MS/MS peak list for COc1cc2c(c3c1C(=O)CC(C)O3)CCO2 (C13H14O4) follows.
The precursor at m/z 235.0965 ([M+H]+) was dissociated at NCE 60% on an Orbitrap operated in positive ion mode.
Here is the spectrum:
m/z 69.033 : 31% [C4H5O+]; 80.026 : 9%; 91.054 : 8% [C7H7+]; 94.041 : 13% [C6H6O+]; 108.021 : 41% [C6H4O2+]; 121.029 : 13% [C7H5O2+]; 122.036 : 10% [C7H6O2+]; 150.031 : 69% [C8H6O3+]; 165.019 : 8% [C8H5O4+]; 177.019 : 20% [C9H5O4+]; 178.026 : 100% [C9H6O4+]; 179.034 : 37% [C9H7O4+]; 193.050 : 69% [C10H9O4+]; 205.050 : 83% [C11H9O4+]; 220.073 : 17% [C12H12O4+].
